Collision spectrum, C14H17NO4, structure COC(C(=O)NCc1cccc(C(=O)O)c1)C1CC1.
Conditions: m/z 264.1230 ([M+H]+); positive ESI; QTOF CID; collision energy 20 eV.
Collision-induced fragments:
Mass;norm. int.;ion
232.097;100;C13H14NO3+
135.044;98;C8H7O2+
214.088;16;C13H12NO2+
85.064;15;C5H9O+
246.114;9;C14H16NO3+
188.070;9;C11H10NO2+
134.059;7;C8H8NO+
182.097;5;
264.122;5;C14H18NO4+
113.060;5;C6H9O2+
131.087;5;
178.051;4;C9H8NO3+
Collision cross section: 161.2
